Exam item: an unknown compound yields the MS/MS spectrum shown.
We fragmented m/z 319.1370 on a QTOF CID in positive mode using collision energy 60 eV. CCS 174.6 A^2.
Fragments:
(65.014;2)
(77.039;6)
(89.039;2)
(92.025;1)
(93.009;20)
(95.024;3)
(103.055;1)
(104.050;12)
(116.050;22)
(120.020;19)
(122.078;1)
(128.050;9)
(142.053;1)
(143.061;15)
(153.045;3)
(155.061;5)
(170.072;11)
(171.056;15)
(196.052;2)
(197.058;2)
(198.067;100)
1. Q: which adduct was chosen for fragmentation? [M+H]+
2. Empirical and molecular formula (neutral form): C16H16F2N4O
3. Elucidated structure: c1nc(-c2ccccc2)ncc1NC(=O)N1CCCC1C(F)F
